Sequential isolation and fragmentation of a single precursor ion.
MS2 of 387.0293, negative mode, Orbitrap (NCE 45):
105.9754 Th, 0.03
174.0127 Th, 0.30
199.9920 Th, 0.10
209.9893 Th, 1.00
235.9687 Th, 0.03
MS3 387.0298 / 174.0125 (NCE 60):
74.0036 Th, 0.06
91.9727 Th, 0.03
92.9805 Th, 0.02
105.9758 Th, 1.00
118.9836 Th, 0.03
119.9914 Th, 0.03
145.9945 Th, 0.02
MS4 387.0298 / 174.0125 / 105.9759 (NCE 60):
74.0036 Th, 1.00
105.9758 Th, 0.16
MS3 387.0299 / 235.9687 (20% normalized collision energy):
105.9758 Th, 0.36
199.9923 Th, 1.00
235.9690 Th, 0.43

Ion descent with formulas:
C15H11ClF3N4OS-, minus C6H8F3N gives C9H3ClN3OS-
Ion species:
[M-H]-
Based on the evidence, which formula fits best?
C15H12ClF3N4OS
Tentative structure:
O=C(Nc1cnc(-c2ccc(Cl)s2)nc1)N1CC2CC2(C(F)(F)F)C1
